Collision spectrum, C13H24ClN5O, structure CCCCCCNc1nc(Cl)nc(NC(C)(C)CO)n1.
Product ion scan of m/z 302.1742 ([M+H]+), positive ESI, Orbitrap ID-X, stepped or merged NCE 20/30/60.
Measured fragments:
| m/z | rel. int. |
|---|---|
| 41.0384 | 3 |
| 43.0541 | 4 |
| 55.0540 | 8 |
| 68.0240 | 9 |
| 73.0646 | 5 |
| 79.0054 | 10 |
| 104.0007 | 16 |
| 110.0458 | 4 |
| 146.0227 | 19 |
| 230.1168 | 100 |
| 302.1745 | 39 |
